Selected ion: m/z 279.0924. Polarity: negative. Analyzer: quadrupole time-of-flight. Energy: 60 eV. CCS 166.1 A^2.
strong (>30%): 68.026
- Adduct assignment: [M-H]-
- Monoisotopic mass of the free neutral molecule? 280.0994
- What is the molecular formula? C12H16N4O2S
- Can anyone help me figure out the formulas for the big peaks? 68.026 C2H2N3-
- SMILES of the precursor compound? Cc1ccc(S(=O)(=O)NCCn2cncn2)cc1C
